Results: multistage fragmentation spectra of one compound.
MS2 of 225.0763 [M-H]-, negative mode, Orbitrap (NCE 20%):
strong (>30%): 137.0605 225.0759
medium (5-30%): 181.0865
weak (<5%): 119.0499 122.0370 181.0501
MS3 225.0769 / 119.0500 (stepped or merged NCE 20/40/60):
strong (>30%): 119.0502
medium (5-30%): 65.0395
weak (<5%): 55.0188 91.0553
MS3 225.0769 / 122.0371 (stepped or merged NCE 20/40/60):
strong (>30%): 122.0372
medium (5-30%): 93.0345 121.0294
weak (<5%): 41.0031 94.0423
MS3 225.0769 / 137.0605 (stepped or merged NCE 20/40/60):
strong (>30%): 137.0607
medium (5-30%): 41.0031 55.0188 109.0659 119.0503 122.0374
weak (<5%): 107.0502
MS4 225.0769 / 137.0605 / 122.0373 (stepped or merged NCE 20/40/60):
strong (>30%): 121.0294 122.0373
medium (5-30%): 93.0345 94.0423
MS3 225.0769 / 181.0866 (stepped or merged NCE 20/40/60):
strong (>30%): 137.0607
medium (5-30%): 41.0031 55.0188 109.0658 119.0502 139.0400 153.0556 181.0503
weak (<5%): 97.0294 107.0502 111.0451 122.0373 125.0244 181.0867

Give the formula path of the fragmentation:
C11H13O5-, minus C3H6O4 gives C8H7O-
C11H13O5-, minus C4H7O3 gives C7H6O2-
C11H13O5-, minus C3H4O3 gives C8H9O2-, minus CH3 gives C7H6O2-
C11H13O5-, minus CO2 gives C10H13O3-
Neutral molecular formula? C11H14O5. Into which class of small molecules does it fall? Pyrans / Pyranones and derivatives. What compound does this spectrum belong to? 4,8-Dihydroxy-3,7,8-trimethyl-5,7-dihydropyrano(4,3-b)pyran-2-one. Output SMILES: Cc1c(O)c2c(oc1=O)C(C)(O)C(C)OC2.
